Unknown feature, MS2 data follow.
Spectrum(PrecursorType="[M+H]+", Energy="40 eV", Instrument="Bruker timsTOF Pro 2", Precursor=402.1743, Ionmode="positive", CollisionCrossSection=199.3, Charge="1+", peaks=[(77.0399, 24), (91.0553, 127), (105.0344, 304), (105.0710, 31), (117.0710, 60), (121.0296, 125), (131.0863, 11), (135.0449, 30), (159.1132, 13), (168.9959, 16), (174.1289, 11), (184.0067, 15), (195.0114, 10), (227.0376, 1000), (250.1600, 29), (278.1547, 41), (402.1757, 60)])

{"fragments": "227.0376 C10H11O4S+; 105.0344 C7H5O+; 91.0553 C7H7+", "formula": "C22H27NO4S", "rdbe": "10", "groups": "amide; sulfone; methoxy; benzene ring; piperidine", "smiles": "C1CCC(C)(c2ccccc2)CN1C(=O)c1ccc(S(=O)(=O)CCOC)cc1", "name": "1-[4-(2-methoxyethanesulfonyl)benzoyl]-3-methyl-3-phenylpiperidine"}
